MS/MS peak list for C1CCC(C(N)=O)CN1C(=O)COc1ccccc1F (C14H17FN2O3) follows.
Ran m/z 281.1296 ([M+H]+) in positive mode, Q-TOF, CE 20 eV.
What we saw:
m/z 152.0710|999 264.1035|603 236.1087|480 281.1300|360 208.1135|83 84.0808|59 169.0969|41 94.0652|32 124.0755|30 126.0914|25 125.0403|22.
Ion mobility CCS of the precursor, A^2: 160.8
